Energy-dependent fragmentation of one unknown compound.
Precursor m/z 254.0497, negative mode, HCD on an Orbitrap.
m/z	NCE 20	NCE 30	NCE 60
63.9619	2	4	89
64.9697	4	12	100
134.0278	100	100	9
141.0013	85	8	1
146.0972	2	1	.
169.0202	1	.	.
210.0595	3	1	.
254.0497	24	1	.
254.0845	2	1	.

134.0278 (C4H8NO2S-) dominates at low energy and 64.9697 (HO2S-) at high energy.
Identify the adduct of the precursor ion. [M-H]-
Fragmentation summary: 141.0013 C6H5O2S-; 134.0278 C4H8NO2S-; 64.9697 HO2S-; 63.9619 O2S-
Chemical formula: C11H13NO4S
Structure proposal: C=CCN(C)S(=O)(=O)c1cccc(C(=O)O)c1
